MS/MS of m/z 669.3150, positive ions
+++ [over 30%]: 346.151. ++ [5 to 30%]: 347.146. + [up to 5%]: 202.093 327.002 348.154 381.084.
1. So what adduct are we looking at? [2M+Na]+
2. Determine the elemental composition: C19H21N3O2
3. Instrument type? Bruker timsTOF Pro 2
4. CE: 60 eV
5. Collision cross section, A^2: 248.3
